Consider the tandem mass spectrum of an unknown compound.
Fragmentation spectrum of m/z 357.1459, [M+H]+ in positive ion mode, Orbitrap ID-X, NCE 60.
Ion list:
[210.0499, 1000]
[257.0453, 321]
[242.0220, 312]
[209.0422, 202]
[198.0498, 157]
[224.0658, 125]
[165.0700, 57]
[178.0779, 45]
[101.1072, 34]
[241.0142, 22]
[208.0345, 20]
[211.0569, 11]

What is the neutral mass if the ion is [M+H]+? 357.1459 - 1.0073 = 356.1386 Da.
We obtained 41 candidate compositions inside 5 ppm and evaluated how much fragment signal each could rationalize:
C20H16N6O +0.2 ppm, 33%
C14H23F3N2O3S +1.3 ppm, 45%
C20H24N2S2 +1.5 ppm, 100%
C12H20N8O3S +2.0 ppm, 95%
Top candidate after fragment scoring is C20H24N2S2 at +1.5 ppm with RDBE 10.
Product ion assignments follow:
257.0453 C15H13S2+, loss of C5H12N2
242.0220 C14H10S2+, loss of C6H15N2
224.0658 C15H12S+, loss of C5H13N2S
210.0499 C14H10S+, loss of C6H15N2S
209.0422 C14H9S+, loss of C6H16N2S
198.0498 C13H10S+, loss of C7H15N2S
101.1072 C5H13N2+, loss of C15H12S2
Which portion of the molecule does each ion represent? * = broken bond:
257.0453 *C1Cc2ccccc2Sc2ccc(SC)cc21
242.0220 *Sc1ccc2c(c1)C(*)Cc1ccccc1S2
210.0499 *c1ccc2c(c1)C(*)Cc1ccccc1S2
209.0422 *c1ccc2c(c1)C(*)Cc1ccccc1S2
How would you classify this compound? Dibenzothiepins
Answer: C20H24N2S2, CSc1ccc2c(c1)C(N1CCN(C)CC1)Cc1ccccc1S2
